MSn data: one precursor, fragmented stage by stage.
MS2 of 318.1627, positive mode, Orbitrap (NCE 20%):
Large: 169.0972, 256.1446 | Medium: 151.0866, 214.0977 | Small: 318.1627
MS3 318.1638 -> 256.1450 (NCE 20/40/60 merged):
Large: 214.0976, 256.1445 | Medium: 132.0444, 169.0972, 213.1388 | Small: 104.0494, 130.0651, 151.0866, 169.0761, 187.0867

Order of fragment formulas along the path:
C17H24N3OS+ -(C2H6S)-> C15H18N3O+
1. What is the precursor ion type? [M+H]+
2. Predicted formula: C17H23N3OS
3. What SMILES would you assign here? n1c(C(=O)Nc2cccc(CSCC)c2)cc(C(C)C)n1C
